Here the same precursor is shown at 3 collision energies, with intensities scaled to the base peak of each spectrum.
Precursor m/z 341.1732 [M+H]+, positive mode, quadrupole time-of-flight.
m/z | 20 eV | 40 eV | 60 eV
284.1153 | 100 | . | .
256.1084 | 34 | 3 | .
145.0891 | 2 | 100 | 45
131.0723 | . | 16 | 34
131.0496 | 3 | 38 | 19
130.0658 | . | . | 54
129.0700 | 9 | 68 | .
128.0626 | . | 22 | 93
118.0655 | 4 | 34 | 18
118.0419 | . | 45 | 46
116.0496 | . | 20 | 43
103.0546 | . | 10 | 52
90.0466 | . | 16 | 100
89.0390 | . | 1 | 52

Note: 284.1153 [C14H14N5O2+] is the top peak at low CE, replaced by 90.0466 [C7H6+] once the energy is high.
Which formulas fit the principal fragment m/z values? 284.1153 C14H14N5O2+; 145.0891 C10H11N+; 131.0723 C9H9N+; 131.0496 C9H7O+; 130.0658 C9H8N+; 129.0700 C10H9+; 128.0626 C10H8+; 118.0655 C8H8N+. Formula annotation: C17H20N6O2. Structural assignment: c1cc(C(=O)NC2CC2)ccc1CN(C(=O)Cn1cnnn1)C1CC1.
